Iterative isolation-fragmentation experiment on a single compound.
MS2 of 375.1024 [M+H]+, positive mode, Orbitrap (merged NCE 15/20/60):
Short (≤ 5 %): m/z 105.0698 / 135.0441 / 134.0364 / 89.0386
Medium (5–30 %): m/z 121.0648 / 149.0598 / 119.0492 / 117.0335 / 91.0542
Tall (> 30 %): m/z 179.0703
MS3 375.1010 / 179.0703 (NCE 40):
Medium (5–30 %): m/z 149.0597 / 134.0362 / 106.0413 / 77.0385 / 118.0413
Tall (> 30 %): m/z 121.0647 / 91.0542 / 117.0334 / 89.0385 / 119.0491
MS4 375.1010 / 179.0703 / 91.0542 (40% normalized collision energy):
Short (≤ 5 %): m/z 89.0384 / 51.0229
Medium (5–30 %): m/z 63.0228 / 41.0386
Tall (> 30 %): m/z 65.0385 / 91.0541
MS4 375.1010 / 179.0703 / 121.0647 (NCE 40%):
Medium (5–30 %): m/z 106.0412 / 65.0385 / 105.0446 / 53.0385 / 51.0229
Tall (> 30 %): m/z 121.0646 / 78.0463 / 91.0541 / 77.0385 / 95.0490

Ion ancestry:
C18H19N2O5S+, minus C8H8N2O2S gives C10H11O3+, minus C3H4O3 gives C7H7+
C18H19N2O5S+, minus C8H8N2O2S gives C10H11O3+, minus C2H2O2 gives C8H9O+
1. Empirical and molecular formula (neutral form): C18H18N2O5S
2. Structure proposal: c12cc(C)ccc1S(=O)(=O)N=CN2Cc1cc(C(=O)OC)ccc1OC
